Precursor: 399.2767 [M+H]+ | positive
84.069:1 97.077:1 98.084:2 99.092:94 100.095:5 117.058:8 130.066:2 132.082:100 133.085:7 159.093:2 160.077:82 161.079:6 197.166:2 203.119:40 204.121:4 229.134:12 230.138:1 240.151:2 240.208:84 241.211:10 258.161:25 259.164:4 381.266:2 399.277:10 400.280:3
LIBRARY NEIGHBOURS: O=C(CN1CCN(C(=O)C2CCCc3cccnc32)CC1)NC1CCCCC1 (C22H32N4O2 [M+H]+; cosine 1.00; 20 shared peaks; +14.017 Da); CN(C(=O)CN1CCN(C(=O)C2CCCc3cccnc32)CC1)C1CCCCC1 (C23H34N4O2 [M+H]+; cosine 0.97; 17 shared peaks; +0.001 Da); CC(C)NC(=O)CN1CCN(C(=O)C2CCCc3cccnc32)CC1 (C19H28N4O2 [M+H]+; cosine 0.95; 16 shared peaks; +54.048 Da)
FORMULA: C23H34N4O2
RDBE: 9
SMILES: CC1CCC(NC(=O)CN2CCN(C(=O)C3CCCc4cccnc43)CC2)CC1
NAME: N-(4-methylcyclohexyl)-2-[4-(5,6,7,8-tetrahydroquinoline-8-carbonyl)piperazin-1-yl]acetamide
INSTRUMENT: Bruker timsTOF Pro 2
COLLISION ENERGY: 40 eV
CCS: 201.4
